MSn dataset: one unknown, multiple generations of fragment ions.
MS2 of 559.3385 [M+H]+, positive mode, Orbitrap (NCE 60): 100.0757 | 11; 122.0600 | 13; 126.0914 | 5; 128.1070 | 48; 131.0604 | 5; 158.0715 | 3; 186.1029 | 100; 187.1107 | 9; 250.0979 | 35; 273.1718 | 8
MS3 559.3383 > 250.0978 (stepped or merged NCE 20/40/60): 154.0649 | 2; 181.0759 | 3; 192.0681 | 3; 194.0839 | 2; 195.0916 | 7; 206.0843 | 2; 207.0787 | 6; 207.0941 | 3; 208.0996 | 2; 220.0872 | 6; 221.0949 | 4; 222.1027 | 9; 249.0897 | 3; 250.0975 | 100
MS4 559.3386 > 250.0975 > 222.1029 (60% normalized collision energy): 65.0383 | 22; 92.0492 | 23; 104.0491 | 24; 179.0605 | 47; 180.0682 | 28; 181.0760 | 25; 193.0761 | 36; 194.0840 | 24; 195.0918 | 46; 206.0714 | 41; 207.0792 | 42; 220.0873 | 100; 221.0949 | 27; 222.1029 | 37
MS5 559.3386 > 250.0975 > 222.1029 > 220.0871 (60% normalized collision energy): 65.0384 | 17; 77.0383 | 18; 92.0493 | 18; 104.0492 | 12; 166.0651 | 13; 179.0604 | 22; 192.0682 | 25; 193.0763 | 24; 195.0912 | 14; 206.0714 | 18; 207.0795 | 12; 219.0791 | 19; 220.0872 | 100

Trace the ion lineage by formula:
C32H43N6O3+ -(C17H31N3O2)-> C15H12N3O+ -(CO)-> C14H12N3+ -(H2)-> C14H10N3+
formula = C32H42N6O3
smiles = Cc1ccc(CCCO)c(NCc2ccc3nc(NCCCN4CCOCC4)n(Cc4nc(C)ccc4O)c3c2)c1
